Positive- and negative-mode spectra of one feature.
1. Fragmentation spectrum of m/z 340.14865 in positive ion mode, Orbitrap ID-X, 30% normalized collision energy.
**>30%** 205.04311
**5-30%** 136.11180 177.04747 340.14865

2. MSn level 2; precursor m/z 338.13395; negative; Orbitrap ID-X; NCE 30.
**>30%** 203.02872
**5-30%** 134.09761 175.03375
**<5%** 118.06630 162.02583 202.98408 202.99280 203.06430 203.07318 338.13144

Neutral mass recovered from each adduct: 339.1414 from 340.14865 as [M+H]+, 339.1412 from 338.13395 as [M-H]-.
Identify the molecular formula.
C19H21N3OS
Fragmentation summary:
from the [M+H]+ precursor, 205.04311 C10H9N2OS+; 177.04747 C9H9N2S+; 136.11180 C9H14N+
Candidate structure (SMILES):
Cc1cccc2[nH]c(SCC(=O)N(c3ccccc3)C(C)C)nc12
